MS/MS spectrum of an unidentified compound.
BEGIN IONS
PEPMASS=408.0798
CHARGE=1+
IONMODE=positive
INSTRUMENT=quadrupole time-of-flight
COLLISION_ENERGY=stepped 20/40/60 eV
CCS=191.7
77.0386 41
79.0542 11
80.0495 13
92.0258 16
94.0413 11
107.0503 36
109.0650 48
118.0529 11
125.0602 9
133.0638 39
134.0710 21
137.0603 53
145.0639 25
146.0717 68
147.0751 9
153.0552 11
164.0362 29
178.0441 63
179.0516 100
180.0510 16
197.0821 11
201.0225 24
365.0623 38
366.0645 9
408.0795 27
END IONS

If [M+H]+ is correct, the neutral compound is 408.0798 - 1.0073 = 407.0725 Da.
Elemental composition C16H17N5O4S2 (+0.8 ppm, RDBE 11), picked from 215 formulas within 10 ppm.
So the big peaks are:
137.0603 C8H9O2+, loss of C8H9N5O2S2
125.0602 C7H9O2+, loss of C9H9N5O2S2
109.0650 C7H9O+, loss of C9H9N5O3S2
107.0503 C7H7O+, loss of C9H11N5O3S2
79.0542 C6H7+, loss of C10H11N5O4S2
77.0386 C6H5+, loss of C10H13N5O4S2; phenyl
Formula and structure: C16H17N5O4S2; COc1ccc(OC)c(S(=O)(=O)Nc2cccc(-n3nnnc3SC)c2)c1
